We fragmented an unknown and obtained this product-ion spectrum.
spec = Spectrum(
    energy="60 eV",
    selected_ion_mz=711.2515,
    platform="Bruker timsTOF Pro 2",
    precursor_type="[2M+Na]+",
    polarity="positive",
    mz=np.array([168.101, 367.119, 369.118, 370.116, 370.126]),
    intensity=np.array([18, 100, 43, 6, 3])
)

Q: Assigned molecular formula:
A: C16H22ClFN2O3
Q: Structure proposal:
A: CC(O)CC1COCCN1C(=O)NCCc1c(F)cccc1Cl
